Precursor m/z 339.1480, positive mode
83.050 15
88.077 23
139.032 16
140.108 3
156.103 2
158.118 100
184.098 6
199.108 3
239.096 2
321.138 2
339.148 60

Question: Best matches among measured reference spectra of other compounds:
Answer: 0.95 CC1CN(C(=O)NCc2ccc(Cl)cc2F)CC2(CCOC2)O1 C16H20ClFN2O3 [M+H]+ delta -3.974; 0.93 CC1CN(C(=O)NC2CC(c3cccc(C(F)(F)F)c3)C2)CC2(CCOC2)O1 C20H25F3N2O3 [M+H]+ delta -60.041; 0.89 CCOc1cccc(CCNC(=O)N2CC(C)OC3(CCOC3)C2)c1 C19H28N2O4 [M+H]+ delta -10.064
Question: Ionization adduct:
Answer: [M+H]+
Question: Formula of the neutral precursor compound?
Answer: C17H23ClN2O3
Question: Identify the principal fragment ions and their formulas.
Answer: 184.098 C9H14NO3+, 158.118 C8H16NO2+, 139.032 C8H8Cl+, 88.077 C4H10NO+, 83.050 C5H7O+
Question: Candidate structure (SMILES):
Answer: Cc1ccc(Cl)cc1CNC(=O)N1CC(C)OC2(CCOC2)C1
Question: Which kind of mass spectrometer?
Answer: Bruker timsTOF Pro 2
Question: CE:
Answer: 20 eV
Question: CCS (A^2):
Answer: 181.1
